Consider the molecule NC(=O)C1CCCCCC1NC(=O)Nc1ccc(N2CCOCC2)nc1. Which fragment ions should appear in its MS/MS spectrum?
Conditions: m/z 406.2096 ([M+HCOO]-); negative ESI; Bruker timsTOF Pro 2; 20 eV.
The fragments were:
dominant (> 30 %) | 181.0981 [C9H13N2O2-]	360.2051 [C18H26N5O3-]
